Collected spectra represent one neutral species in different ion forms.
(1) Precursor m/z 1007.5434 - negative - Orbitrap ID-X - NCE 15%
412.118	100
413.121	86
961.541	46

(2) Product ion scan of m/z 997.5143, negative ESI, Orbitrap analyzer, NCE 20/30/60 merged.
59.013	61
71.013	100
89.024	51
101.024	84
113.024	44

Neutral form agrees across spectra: 962.5452 from 1007.5434 as [M+HCOO]-, 962.5449 from 997.5143 as [M+Cl]-.
Predicted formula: C48H82O19
Can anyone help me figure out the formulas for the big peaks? from the [M+Cl]- precursor, 101.024 C4H5O3-; 71.013 C3H3O2-; 59.013 C2H3O2-
Chemical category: Lipids and lipid-like molecules / Steroids and steroid derivatives
SMILES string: C1(OC2C(OC(CCC(C)C3CCC4(C)C5CC=C6C(CCC(O)C6(C)C)C5(C)C(O)CC34C)C(C)(C)O)OC(COC3OC(CO)C(O)C(O)C3O)C(O)C2O)OC(CO)C(O)C(O)C1O
Give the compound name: Mogroside III A1
